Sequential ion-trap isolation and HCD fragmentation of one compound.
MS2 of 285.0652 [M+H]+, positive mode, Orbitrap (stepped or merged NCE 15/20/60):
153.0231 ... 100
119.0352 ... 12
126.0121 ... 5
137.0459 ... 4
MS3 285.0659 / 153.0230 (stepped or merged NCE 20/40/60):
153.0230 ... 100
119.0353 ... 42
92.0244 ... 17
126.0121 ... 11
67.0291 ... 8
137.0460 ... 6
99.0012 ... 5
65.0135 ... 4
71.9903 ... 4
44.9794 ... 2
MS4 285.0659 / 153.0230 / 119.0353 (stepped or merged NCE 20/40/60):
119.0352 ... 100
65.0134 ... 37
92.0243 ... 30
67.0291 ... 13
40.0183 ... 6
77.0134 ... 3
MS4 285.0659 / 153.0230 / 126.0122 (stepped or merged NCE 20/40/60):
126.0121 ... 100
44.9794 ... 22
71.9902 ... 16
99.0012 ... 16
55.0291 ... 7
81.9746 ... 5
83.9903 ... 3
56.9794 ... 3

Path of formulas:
C10H13N4O4S+, minus C5H8O4 gives C5H5N4S+, minus H2S gives C5H3N4+
C10H13N4O4S+, minus C5H8O4 gives C5H5N4S+, minus CHN gives C4H4N3S+
Which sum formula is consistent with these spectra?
C10H12N4O4S
Name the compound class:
Purine nucleosides
Enter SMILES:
OCC1OC(n2cnc3c(=S)nc[nH]c32)C(O)C1O
